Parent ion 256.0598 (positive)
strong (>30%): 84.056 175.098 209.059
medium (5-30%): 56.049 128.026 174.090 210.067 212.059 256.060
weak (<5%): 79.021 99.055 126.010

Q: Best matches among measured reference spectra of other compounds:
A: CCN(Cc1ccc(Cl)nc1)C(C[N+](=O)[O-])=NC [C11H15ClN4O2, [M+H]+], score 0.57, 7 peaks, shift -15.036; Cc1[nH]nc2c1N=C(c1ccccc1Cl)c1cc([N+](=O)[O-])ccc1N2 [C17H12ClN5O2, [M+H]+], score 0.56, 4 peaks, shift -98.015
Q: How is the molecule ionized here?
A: [M+H]+
Q: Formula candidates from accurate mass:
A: C9H10ClN5O2 (+0.9 ppm), C9H9F4NO3 (+2.6 ppm), C6H11ClFN5O3 (-3.6 ppm), C5H8F3N7S (+4.4 ppm); 11 CHNOPSFCl formulas within 5 ppm
Q: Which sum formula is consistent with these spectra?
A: C9H10ClN5O2
Q: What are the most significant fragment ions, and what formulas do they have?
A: 210.067 C9H11ClN4+; 209.059 C9H10ClN4+; 175.098 C9H11N4+; 128.026 C6H7ClN+; 84.056 C3H6N3+
Q: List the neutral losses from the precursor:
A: NO2 (a nitro radical) to 210.067
Q: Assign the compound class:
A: Organonitrogen compounds / Guanidines
Q: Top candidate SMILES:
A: O=[N+]([O-])NC1=NCCN1Cc1ccc(Cl)nc1
Q: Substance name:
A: Imidacloprid
Q: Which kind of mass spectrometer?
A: Orbitrap ID-X
Q: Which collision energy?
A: NCE 20%
